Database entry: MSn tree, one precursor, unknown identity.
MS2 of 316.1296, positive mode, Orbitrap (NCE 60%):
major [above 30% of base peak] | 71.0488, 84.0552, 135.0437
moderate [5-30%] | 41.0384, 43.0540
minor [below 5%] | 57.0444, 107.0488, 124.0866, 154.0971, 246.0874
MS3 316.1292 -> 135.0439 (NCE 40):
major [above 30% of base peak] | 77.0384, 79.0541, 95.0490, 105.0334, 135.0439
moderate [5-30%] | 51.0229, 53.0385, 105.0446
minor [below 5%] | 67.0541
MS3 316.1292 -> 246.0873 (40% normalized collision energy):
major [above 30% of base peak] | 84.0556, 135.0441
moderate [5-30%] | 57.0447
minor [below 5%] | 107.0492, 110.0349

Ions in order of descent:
C16H18N3O4+ -(C8H11N3O2)-> C8H7O2+
C16H18N3O4+ -(C4H6O)-> C12H12N3O3+
1. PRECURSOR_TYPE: [M+H]+
2. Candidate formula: C16H17N3O4
3. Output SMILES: O=C(Cc1ccc2c(c1)OCO2)Nc1cnn(C2CCOC2)c1
